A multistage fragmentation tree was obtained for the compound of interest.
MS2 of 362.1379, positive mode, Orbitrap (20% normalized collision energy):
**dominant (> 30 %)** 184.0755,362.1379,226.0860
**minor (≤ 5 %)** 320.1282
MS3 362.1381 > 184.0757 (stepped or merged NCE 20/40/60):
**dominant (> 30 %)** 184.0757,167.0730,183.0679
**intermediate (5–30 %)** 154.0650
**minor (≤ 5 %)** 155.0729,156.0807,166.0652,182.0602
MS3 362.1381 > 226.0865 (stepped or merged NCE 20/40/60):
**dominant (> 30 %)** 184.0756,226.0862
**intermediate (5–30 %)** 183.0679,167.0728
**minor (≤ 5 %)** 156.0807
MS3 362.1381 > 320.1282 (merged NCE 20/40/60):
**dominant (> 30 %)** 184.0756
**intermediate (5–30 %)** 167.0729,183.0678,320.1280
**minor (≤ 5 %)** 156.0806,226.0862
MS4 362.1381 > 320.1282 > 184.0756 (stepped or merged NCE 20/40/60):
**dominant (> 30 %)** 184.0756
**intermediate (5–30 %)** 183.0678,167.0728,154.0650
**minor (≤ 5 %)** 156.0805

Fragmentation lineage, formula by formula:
C22H20NO4+ -(C10H10O3)-> C12H10NO+
C22H20NO4+ -(C8H8O2)-> C14H12NO2+
C22H20NO4+ -(C2H2O)-> C20H18NO3+ -(C8H8O2)-> C12H10NO+
1. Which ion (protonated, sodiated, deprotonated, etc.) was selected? [M+H]+
2. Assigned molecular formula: C22H19NO4
3. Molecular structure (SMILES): c1cc(C(c2ccc(OC(C)=O)cc2)c2ccccn2)ccc1OC(C)=O
4. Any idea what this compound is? bisacodyl
